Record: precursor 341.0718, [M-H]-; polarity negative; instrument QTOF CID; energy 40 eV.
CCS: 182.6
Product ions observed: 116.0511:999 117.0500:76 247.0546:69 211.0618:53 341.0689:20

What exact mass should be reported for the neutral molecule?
342.0787
Elemental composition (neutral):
C16H14N4O3S
Structure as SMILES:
COC(=O)c1sc(NC(=O)c2ccnn2-c2ccccc2)nc1C
Any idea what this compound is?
methyl 4-methyl-2-(1-phenyl-1H-pyrazole-5-amido)-1,3-thiazole-5-carboxylate
